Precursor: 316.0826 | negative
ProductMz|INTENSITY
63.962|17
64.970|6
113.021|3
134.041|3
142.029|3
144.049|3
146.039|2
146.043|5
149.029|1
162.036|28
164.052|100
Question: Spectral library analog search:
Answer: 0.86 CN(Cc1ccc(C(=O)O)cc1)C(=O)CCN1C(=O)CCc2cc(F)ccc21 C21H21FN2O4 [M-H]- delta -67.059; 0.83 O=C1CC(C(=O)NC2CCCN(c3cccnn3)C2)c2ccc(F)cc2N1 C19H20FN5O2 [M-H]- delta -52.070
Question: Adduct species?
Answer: [M-H]-
Question: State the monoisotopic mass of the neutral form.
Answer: 317.0897
Question: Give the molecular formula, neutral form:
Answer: C14H17F2NO3S
Question: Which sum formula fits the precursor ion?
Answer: C14H16F2NO3S-
Question: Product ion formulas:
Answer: 164.052 C9H7FNO-, 162.036 C9H5FNO-, 144.049 C6H10NOS-, 113.021 C6H3F2-, 64.970 HO2S-, 63.962 O2S-
Question: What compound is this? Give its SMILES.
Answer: O=C(CCc1cc(F)ccc1F)NCC1CCS(=O)(=O)C1
Question: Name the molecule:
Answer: 3-(2,5-difluorophenyl)-N-[(1,1-dioxo-1lambda6-thiolan-3-yl)methyl]propanamide
Question: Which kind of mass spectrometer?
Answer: Bruker timsTOF Pro 2
Question: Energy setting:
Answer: 40 eV
Question: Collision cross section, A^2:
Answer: 170.7
